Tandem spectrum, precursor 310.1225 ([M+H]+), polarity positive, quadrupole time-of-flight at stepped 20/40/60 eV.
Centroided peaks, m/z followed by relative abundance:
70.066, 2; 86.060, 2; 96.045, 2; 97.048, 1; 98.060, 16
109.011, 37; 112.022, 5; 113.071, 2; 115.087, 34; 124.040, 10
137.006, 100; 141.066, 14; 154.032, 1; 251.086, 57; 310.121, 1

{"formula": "C14H19N3O3S", "smiles": "CC(=O)NC(CC(=O)N1CCC(C(N)=O)C1)c1cccs1"}
